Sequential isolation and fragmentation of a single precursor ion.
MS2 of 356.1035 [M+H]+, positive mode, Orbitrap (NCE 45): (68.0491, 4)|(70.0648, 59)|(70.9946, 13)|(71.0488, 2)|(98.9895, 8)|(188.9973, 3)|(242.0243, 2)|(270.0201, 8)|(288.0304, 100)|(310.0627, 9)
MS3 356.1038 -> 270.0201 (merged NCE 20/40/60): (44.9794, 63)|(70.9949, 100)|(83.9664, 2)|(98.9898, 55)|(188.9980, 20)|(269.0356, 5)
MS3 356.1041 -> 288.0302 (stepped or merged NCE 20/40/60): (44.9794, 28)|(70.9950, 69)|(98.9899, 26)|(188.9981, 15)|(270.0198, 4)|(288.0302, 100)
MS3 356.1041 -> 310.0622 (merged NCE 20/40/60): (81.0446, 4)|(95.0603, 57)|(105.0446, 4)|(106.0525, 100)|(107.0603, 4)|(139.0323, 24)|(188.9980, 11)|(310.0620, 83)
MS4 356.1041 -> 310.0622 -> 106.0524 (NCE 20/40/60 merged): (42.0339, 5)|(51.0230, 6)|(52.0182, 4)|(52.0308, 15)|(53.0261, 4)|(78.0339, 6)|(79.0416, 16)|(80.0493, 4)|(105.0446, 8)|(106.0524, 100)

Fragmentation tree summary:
C16H17F3N3OS+ -(C4H10N2)-> C12H7F3NOS+
C16H17F3N3OS+ -(CH9FN2)-> C15H8F2NOS+
C16H17F3N3OS+ -(C2H6O)-> C14H11F3N3S+
Formula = C16H16F3N3OS
Smiles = Cc1sc(-c2ccc(C(F)(F)F)cc2)nc1C(=O)N1CCC(N)C1
